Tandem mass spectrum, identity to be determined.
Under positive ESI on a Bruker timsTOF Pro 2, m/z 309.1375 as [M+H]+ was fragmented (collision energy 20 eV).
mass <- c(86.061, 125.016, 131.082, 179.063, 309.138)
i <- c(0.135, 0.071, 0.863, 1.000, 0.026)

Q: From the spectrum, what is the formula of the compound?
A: C16H21ClN2O2
Q: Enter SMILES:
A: O=C(NC1(c2ccc(Cl)cc2)CCCC1)C1CNCCO1
